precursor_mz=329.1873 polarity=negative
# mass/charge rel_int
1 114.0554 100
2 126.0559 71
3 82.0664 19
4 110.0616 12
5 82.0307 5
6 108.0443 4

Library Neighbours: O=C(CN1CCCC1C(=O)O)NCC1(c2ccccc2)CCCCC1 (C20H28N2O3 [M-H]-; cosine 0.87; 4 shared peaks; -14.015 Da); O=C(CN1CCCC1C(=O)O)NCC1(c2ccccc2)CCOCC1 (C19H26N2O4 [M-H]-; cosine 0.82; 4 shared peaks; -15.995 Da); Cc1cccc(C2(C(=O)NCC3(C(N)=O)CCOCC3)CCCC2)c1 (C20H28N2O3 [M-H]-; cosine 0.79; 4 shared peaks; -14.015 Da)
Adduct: [M-H]-
Neutral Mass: 330.1943
Candidate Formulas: C11H28ClFN6O2 (-0.2 ppm), C19H26N2O3 (+0.7 ppm), C14H27ClN6O (+3.3 ppm), C9H27FN8O2S (-4.8 ppm), C11H27FN4O6 (+9.4 ppm); 25 CHNOPSFCl formulas within 10 ppm
Formula: C19H26N2O3
Groups: carboxylic acid; amide; tertiary amine; benzene ring; pyrrolidine
Smiles: C(=O)(O)C1CCCN1CC(=O)NCC1(c2ccccc2)CCCC1
Instrument: Bruker timsTOF Pro 2
Collision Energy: 60 eV
Ccs: 264.5
